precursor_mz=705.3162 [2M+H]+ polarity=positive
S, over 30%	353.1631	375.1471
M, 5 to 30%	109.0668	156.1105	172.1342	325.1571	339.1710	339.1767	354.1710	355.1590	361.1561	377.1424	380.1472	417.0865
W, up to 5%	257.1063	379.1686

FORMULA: C18H25ClN2O3
SMILES: CCOC1CC(NC(=O)NCCc2cccc(Cl)c2)C12CCCO2
INSTRUMENT: Bruker timsTOF Pro 2
COLLISION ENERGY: stepped 20/40/60 eV
CCS: 256.0
